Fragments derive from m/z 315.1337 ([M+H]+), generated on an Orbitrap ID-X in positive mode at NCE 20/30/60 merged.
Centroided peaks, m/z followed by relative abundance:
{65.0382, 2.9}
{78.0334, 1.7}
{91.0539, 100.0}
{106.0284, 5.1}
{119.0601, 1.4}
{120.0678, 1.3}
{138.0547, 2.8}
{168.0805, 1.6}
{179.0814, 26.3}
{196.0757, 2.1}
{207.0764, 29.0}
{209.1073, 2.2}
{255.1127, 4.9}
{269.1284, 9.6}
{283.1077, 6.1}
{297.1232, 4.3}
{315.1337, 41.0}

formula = C17H18N2O4
smiles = COC(=O)C(=Cc1cnc(C)n1Cc1ccccc1)CC(=O)O
